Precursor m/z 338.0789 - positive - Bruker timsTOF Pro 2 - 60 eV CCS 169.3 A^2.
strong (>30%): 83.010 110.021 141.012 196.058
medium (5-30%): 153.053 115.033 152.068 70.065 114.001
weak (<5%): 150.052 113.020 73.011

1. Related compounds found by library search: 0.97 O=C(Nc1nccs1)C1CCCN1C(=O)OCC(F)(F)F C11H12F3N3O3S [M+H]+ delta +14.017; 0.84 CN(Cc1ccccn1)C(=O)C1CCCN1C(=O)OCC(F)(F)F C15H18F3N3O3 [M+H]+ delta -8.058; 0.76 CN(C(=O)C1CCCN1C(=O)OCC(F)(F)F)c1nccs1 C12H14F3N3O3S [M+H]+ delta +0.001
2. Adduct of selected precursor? [M+H]+
3. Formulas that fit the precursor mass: C9H16ClN7O3S (-2.3 ppm), C12H14F3N3O3S (+2.5 ppm), C9H12F5N3O5 (+5.7 ppm), C11H17Cl2F4N3 (-5.8 ppm), C10H14ClF2N7S (+8.4 ppm); 95 CHNOPSFCl formulas within 10 ppm
4. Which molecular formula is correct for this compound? C12H14F3N3O3S
5. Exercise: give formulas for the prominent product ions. 196.058 C7H9F3NO2+, 152.068 C6H9F3N+, 150.052 C6H7F3N+, 141.012 C5H5N2OS+, 115.033 C4H7N2S+, 110.021 C3H3F3N+, 83.010 C2H2F3+, 70.065 C4H8N+
6. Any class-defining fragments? 70.065 = pyrrolinium (proline/pyrrolidine immonium)
7. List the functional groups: amide; carbamate; pyrrolidine; thiazole; trifluoromethyl
8. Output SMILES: Cc1csc(NC(=O)C2CCCN2C(=O)OCC(F)(F)F)n1
